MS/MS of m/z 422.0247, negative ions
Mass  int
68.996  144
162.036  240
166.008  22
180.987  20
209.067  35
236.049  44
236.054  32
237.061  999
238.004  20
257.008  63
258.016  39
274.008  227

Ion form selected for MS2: [M-H]-
MolecularFormula: C17H14ClF4NO3S
Note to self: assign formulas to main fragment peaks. 162.036 C9H5FNO-; 68.996 CF3-
What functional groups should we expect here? amide, sulfone, benzene ring, trifluoromethyl, aryl fluoride, aryl chloride
Connectivity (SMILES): CC(NC(=O)c1cc(S(C)(=O)=O)ccc1Cl)(c1ccc(F)cc1)C(F)(F)F
Known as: 2-chloro-5-methanesulfonyl-N-[1,1,1-trifluoro-2-(4-fluorophenyl)propan-2-yl]benzamide
Which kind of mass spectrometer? Bruker timsTOF Pro 2
Collision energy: 60 eV
CCS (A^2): 187.5
